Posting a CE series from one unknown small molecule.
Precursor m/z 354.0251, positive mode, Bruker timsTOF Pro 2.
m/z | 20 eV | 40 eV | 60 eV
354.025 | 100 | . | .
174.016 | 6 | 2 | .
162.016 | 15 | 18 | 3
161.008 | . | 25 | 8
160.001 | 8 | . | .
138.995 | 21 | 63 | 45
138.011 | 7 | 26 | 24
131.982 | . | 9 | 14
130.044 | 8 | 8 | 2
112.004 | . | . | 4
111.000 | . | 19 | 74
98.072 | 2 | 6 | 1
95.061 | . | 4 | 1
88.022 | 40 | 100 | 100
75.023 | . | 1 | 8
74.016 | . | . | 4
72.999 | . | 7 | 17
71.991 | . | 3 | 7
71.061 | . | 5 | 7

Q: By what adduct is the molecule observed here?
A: [M+H]+
Q: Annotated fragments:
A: 162.016 C4H8N3S2+, 131.982 C3H4N2S2+, 111.000 C6H4Cl+
Q: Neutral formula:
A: C13H12ClN5OS2
Q: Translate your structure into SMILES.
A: CN(C)c1nnc(SCc2noc(-c3ccc(Cl)cc3)n2)s1
Q: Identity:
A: 5-({[5-(4-chlorophenyl)-1,2,4-oxadiazol-3-yl]methyl}sulfanyl)-N,N-dimethyl-1,3,4-thiadiazol-2-amine
